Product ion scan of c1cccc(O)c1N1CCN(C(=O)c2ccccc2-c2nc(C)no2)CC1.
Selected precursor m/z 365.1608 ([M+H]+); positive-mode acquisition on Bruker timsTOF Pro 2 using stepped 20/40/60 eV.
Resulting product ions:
90.0349	7.1 <C6H4N+>
102.0348	14.0 <C7H4N+>
130.0305	44.9 <C8H4NO+>
131.0614	4.6 <C8H7N2+>
187.0514	100.0 <C10H7N2O2+>
365.1612	34.3 <C20H21N4O3+>
